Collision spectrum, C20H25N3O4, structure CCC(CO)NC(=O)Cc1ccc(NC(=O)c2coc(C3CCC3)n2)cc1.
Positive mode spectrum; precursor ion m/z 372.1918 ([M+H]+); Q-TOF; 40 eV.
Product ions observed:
# abundant (30-100%)
150.056 / 255.114
# less abundant (5-30%)
90.092 / 106.066 / 107.050 / 227.082
# low abundance (0-5%)
72.082 / 94.066 / 122.060 / 149.072 / 168.067 / 205.134
